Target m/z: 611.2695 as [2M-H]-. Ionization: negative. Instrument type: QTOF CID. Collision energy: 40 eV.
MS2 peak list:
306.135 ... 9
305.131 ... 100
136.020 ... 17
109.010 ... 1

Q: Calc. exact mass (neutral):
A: 306.1380
Q: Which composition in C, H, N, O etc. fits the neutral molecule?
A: C16H19FN2O3
Q: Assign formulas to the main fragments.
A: 305.131 C16H18FN2O3-
Q: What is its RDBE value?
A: 8
Q: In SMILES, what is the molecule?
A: CC1(C)CC(n2ncc3c(O)ccc(F)c3c2=O)C(C)(C)O1
